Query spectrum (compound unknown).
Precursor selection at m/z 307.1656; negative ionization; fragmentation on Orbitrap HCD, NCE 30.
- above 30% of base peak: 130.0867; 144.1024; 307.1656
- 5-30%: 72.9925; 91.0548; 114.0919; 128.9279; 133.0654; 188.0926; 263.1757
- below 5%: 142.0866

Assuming [M-H]-, what neutral mass results? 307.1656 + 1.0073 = 308.1729 Da.
Formula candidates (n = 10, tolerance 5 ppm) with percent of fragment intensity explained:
C11H25ClN6O2 +0.4 ppm, 82%
C10H25N6O3P +1.0 ppm, 87%
C16H24N2O4 -2.4 ppm, 98%
C9H24N8O2S -4.6 ppm, 87%
Fragment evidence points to C16H24N2O4; deviation -2.4 ppm, 6 rings plus double bonds.
Fragment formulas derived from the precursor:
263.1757 C15H23N2O2-, loss of carbon dioxide (CO2)
188.0926 C8H14NO4-, loss of C8H9N
144.1024 C7H14NO2-, loss of C9H9NO2
142.0866 C7H12NO2-, loss of C9H11NO2
133.0654 C9H9O-, loss of C7H14N2O3
130.0867 C6H12NO2-, loss of C10H11NO2
114.0919 C6H12NO-, loss of C10H11NO3
91.0548 C7H7-, loss of C9H16N2O4
Which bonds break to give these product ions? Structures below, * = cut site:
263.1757 *C(CC(C)C)NC(=O)C(O)C(N)Cc1ccccc1
188.0926 *C(O)C(=O)NC(CC(C)C)C(=O)O
144.1024 *C(CC(C)C)NC(=O)C(*)O
133.0654 *C(O)C(*)Cc1ccccc1
Our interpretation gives Bestatin (C16H24N2O4): CC(C)CC(NC(=O)C(O)C(N)Cc1ccccc1)C(=O)O
Natural-product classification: Amino acids and Peptides > Small peptides
